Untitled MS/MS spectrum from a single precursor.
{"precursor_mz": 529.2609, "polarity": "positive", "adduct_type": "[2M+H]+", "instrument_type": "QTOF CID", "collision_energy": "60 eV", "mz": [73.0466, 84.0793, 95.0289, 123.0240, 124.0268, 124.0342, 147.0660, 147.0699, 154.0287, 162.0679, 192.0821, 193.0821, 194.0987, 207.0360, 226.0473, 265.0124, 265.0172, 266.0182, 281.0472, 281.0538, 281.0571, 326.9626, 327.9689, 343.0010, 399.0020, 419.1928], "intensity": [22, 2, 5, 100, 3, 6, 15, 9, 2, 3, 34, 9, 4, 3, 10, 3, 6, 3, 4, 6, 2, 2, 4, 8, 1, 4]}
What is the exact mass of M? 264.1274. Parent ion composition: C28H35F2N4O4+. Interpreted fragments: 192.0821 C11H11FNO+, 123.0240 C7H4FO+, 95.0289 C6H4F+. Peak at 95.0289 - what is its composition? C6H4F+. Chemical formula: C14H17FN2O2. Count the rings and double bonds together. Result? 7. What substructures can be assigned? amide, benzene ring, pyrrolidine, aryl fluoride. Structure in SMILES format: CN(C)C(=O)C1CCCN1C(=O)c1cccc(F)c1.
